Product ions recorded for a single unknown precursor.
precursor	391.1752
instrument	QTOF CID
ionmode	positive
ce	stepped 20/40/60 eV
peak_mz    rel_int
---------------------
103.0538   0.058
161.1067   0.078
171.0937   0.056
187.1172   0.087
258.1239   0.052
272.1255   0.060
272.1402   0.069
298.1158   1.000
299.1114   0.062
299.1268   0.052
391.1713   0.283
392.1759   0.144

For [M+Na]+ the neutral molecule weighs 391.1752 - 22.9892 = 368.1860.
Neutral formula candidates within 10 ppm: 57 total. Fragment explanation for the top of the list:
C17H25FN4O4 0.0 ppm, 92%
C13H24N10OS +1.2 ppm, 92%
C20H24N4O3 +3.1 ppm, 92%
C15H25ClN8O +5.4 ppm, 92%
C14H25N8O2P +5.9 ppm, 89%
Rather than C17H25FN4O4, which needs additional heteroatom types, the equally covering C20H24N4O3 is selected (+3.1 ppm, RDBE 11).
Fragment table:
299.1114 C13H16N4NaO3+, loss of C7H8
298.1158 C14H17N3NaO3+, loss of C6H7N
171.0937 C11H11N2+, loss of C9H13N2NaO3
161.1067 C10H13N2+, loss of C10H11N2NaO3
103.0538 C8H7+, loss of C12H17N4NaO3
Substructures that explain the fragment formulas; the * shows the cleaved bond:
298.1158 *C(=O)NC(=O)CNc1ccccc1N1CCC(O)CC1
171.0937 *Nc1ccccc1N1CCC(*)CC1
The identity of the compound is O=C(CNc1ccccc1N1CCC(O)CC1)NC(=O)Nc1ccccc1, formula C20H24N4O3.
